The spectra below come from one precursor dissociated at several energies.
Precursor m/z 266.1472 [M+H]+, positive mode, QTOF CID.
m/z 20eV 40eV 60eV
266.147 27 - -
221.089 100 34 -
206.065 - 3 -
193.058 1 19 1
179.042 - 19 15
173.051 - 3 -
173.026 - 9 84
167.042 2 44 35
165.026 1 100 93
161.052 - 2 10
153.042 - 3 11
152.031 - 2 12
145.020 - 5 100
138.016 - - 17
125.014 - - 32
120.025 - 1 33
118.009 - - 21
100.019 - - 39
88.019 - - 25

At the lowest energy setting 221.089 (C12H11F2N2+) is the base peak; at the highest, 145.020 (C8H2FN2+) is.
fragments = 221.089 C12H11F2N2+; 193.058 C10H7F2N2+; 179.042 C9H5F2N2+; 167.042 C8H5F2N2+; 165.026 C8H3F2N2+; 161.052 C9H6FN2+; 152.031 C8H4F2N+; 145.020 C8H2FN2+
formula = C14H17F2N3
smiles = Fc1cc(C#N)cc(F)c1N1CCC(N(C)C)CC1
